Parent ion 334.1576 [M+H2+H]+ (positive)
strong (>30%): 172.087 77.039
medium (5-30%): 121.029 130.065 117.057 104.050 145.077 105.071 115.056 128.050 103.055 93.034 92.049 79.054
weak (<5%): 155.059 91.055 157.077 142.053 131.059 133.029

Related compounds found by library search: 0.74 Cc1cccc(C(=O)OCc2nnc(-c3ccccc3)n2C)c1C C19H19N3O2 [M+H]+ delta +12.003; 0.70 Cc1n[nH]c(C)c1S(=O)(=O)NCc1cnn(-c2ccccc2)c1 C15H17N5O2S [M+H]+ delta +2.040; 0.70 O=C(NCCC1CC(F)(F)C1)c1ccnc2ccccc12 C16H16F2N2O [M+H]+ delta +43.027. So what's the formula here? C17H21N3O2S. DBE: 9. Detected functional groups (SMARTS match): amide, urea, benzene ring, thiophene. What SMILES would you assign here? CC(=O)Nc1cccc(CNC(=O)N(C)C(C)c2cccs2)c1. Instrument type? Bruker timsTOF Pro 2. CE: 60 eV. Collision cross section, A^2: 180.9.
